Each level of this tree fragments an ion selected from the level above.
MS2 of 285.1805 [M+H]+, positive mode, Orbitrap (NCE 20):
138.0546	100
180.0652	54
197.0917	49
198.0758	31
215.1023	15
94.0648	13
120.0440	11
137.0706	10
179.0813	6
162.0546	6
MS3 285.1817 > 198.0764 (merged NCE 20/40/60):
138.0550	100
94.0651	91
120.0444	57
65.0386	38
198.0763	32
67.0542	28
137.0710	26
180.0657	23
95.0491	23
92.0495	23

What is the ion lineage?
C14H25N2O4+ -(C5H13N)-> C9H12NO4+
Formula: C14H24N2O4
Class: Organic acids and derivatives > Carboxylic acids and derivatives > Amino acids, peptides, and analogues
Name: Oseltamivir acid
Smiles: CCC(CC)OC1C=C(C(=O)O)CC(N)C1NC(C)=O
